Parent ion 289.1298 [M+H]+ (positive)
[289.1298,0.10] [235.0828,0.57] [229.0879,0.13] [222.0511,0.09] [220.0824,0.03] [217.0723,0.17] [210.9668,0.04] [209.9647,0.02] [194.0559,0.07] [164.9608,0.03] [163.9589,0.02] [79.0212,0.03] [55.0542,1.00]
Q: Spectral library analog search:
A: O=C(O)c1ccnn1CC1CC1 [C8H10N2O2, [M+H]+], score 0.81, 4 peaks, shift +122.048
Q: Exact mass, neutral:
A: 288.1222
Q: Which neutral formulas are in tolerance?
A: C14H16N4O3 (+1.0 ppm), C12H18F2N4S (+1.7 ppm), C11H17FN4O4 (-3.0 ppm); 15 CHNOPSFCl formulas within 5 ppm
Q: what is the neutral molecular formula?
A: C14H16N4O3
Q: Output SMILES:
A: CN(CC1CC1)C(=O)c1ccc2c(=O)[nH]c(=O)n(C)c2n1
Q: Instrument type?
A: Orbitrap ID-X
Q: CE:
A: 20% (normalized)
